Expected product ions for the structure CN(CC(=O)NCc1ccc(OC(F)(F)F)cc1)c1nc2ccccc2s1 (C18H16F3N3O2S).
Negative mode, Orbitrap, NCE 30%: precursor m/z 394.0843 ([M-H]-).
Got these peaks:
big peaks (>30%)	163.033 134.006
mid-size peaks (5-30%)	394.084 [C18H15F3N3O2S-] 84.990 [CF3O-] 216.027 177.048 41.998 [CNO-]
small peaks (<5%)	230.042 186.016
